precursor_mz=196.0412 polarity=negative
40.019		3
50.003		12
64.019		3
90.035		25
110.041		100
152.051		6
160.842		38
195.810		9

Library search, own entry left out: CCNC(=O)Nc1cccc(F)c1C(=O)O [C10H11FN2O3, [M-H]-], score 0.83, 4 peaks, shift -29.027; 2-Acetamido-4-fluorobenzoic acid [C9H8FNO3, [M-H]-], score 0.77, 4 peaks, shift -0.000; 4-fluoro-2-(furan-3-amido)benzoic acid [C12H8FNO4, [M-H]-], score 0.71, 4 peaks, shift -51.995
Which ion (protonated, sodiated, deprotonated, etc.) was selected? [M-H]-
Molecular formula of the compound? C9H8FNO3
What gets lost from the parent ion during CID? CO2 (carbon dioxide) to 152.051
List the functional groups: carboxylic acid, amide, benzene ring, aryl fluoride
Q: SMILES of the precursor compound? CC(=O)Nc1cccc(F)c1C(=O)O
Any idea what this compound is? 2-acetamido-6-fluorobenzoic acid
Instrument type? Orbitrap ID-X, MSn scans merged into one pseudo-MS2
Energy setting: stepped or merged NCE 20/30/40/60
